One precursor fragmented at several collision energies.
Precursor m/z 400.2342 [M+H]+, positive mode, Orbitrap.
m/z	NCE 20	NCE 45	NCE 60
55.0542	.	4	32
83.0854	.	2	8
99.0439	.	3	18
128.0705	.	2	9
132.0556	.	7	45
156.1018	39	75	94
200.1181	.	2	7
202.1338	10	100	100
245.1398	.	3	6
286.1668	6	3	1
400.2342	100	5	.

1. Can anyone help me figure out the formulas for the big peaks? 156.1018 C8H14NO2+; 132.0556 C7H6N3+; 99.0439 C5H7O2+; 55.0542 C4H7+
2. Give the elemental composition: C21H29N5O3
3. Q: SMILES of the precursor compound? CC1CCCN(c2ccc(-c3noc(CN4CCC5(CC4)OCCO5)n3)cn2)C1
